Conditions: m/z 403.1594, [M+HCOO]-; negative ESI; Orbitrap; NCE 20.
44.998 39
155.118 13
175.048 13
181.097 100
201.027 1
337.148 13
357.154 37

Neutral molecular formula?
C16H21F3N4O2
What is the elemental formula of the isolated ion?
C17H22F3N4O4-
Major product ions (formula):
357.154 C16H20F3N4O2-, 337.148 C16H19F2N4O2-, 181.097 C9H13N2O2-, 175.048 C7H6F3N2-, 155.118 C8H15N2O-
Can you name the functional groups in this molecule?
amide, urea, pyridine, trifluoromethyl
What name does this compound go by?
N-ethyl-1-{[({[4-(trifluoromethyl)pyridin-3-yl]methyl}carbamoyl)amino]methyl}cyclobutane-1-carboxamide
Q: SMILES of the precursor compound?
CCNC(=O)C1(CNC(=O)NCc2cnccc2C(F)(F)F)CCC1
